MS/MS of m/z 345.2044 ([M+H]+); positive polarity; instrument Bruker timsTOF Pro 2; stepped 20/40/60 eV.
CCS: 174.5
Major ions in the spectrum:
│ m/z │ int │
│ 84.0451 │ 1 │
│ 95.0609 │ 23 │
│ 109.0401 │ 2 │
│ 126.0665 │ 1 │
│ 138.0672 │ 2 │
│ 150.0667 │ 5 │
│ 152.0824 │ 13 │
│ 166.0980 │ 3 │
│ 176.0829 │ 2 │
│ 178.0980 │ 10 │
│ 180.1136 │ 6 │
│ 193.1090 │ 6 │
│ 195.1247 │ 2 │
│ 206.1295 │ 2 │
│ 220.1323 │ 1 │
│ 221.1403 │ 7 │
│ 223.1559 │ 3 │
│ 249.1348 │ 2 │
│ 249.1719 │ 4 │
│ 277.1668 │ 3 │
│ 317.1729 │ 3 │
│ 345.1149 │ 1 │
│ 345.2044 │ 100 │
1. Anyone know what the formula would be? C17H24N6O2
2. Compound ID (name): 1-[4-(4-ethoxy-6-methylpyrimidin-2-yl)piperazin-1-yl]-2-(1H-pyrazol-1-yl)propan-1-one
3. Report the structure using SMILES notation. C(=O)(C(C)n1cccn1)N1CCN(c2nc(C)cc(OCC)n2)CC1
